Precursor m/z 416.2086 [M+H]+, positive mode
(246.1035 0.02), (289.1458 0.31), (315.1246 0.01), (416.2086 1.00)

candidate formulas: C18H30ClF4N3O (-0.1 ppm), C21H26FN5O3 (-1.6 ppm), C21H29ClF3N3 (+2.7 ppm), C22H30N3O3P (-2.8 ppm), C15H32Cl2FN7O (-3.9 ppm); 44 CHNOPSFCl formulas within 5 ppm
formula: C21H26FN5O3
fragments: 289.1458 C15H18FN4O+
groups: methoxy; urea; benzene ring; piperazine; pyrimidine; aryl fluoride
smiles: O(C)c1ccc(-c2ncnc(N3CCN(C(=O)NC4CCOCC4)CC3)c2F)cc1
instrument: Orbitrap ID-X
collision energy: NCE 20%
